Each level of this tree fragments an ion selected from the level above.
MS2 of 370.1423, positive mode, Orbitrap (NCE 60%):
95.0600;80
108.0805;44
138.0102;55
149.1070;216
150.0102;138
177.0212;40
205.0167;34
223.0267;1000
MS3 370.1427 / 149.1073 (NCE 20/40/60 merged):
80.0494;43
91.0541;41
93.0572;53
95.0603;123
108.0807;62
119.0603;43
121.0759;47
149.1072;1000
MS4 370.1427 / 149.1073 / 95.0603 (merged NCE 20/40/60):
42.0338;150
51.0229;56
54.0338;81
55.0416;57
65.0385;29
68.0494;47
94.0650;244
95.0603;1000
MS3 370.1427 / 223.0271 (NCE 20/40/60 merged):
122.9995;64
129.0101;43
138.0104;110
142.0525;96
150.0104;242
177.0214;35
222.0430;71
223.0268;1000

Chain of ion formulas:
C19H21ClN5O+, minus C10H8ClN3O gives C9H13N2+, minus C4H6 gives C5H7N2+
How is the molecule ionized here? [M+H]+. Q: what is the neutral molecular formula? C19H20ClN5O. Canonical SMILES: Cn1cc(C2CCCCN2C(=O)c2cn(-c3cccc(Cl)c3)cn2)cn1.
